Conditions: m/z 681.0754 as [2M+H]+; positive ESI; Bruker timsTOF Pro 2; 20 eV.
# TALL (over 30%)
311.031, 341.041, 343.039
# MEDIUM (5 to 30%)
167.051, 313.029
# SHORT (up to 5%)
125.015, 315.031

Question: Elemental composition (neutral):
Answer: C16H14ClFO3S
Question: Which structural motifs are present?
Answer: benzene ring; aryl fluoride; aryl chloride
Question: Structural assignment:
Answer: O=S(Cc1ccc(Cl)cc1)Cc1cc(F)cc2c1OCOC2
